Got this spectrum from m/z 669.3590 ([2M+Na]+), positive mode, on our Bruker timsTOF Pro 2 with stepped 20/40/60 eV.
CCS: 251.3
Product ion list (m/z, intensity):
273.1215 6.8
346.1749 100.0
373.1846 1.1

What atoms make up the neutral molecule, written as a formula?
C16H25N3O4
Which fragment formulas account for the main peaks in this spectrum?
346.1749 C16H25N3NaO4+, 273.1215 C13H18N2NaO3+
Compound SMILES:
CNC(=O)CC1(O)CCCN(C(=O)c2nc(C(C)C)oc2C)C1
